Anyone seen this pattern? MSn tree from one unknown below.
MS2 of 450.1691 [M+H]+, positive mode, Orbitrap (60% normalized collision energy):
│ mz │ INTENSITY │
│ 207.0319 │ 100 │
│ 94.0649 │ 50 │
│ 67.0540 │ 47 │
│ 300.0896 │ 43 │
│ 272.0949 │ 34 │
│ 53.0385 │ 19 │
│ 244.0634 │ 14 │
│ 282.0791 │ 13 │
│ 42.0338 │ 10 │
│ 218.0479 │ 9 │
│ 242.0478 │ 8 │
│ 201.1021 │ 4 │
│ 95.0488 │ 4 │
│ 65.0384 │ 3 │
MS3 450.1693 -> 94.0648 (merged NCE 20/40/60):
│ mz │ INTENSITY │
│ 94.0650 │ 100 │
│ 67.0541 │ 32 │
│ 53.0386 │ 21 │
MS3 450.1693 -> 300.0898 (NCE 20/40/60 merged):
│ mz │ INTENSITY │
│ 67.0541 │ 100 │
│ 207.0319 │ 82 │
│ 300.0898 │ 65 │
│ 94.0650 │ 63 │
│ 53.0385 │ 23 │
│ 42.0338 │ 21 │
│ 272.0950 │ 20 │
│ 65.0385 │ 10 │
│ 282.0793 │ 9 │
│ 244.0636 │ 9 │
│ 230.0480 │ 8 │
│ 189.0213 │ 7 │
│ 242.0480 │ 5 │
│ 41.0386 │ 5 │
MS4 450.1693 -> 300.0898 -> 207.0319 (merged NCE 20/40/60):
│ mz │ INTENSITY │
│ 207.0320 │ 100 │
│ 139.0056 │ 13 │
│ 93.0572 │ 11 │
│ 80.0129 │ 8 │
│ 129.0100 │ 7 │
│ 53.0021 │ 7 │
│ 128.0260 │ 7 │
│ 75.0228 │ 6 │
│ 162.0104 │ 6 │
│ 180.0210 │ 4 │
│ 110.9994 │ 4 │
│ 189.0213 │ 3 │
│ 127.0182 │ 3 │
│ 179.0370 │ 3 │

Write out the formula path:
C24H25ClN5O2+ -(C18H17ClN4O2)-> C6H8N+
C24H25ClN5O2+ -(C8H10N2O)-> C16H15ClN3O+
formula	C24H24ClN5O2
smiles	CC(=O)Nc1ccc(NC(=O)C2CCCN(c3ccc(-c4ccc(Cl)cc4)nn3)C2)cc1
